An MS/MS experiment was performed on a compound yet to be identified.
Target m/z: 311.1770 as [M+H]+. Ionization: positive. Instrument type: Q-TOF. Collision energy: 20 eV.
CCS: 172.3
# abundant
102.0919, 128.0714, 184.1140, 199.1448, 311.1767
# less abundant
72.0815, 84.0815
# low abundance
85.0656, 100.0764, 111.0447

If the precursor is [M+H]+, then M = 311.1770 - 1.0073 = 310.1697 Da.
Accurate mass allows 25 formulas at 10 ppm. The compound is C16H23FN2O3 (+1.5 ppm, 6 rings plus double bonds).
Annotated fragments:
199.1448 C10H19N2O2+, loss of C6H5FO
184.1140 C10H15FNO+, loss of C6H9NO2
128.0714 C6H10NO2+, loss of C10H14FNO
102.0919 C5H12NO+, loss of C11H12FNO2
85.0656 C5H9O+, loss of C11H15FN2O2
84.0815 C5H10N+, loss of C11H14FNO3
72.0815 C4H10N+, loss of C12H14FNO3
Fragment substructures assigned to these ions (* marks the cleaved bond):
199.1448 *C(CC)CNC(=O)N1CCCC1CO
184.1140 *NCC(CC)Oc1ccccc1F
128.0714 *C(=O)N1CCCC1CO
102.0919 *N1CCCC1CO
Identified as CCC(CNC(=O)N1CCCC1CO)Oc1ccccc1F (molecular formula C16H23FN2O3).
